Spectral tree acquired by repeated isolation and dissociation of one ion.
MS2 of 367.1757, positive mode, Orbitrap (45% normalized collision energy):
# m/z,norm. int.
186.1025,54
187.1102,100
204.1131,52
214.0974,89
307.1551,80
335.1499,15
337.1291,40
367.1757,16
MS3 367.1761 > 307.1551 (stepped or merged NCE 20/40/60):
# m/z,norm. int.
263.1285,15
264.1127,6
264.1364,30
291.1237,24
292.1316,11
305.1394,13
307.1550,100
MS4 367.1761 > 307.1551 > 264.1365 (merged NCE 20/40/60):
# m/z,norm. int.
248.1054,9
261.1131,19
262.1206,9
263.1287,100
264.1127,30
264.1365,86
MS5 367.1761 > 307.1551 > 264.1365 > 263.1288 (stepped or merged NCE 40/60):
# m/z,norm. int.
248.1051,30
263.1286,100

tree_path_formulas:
C20H23N4O3+ -(C2H4O2)-> C18H19N4O+ -(C2H3O)-> C16H16N4+ -(H)-> C16H15N4+
Anyone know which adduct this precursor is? [M+H]+. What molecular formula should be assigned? C20H22N4O3. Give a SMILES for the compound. COc1ccc(OC)c(NC(=O)c2c3c(nc4c2c(C)nn4C)CCC3)c1.
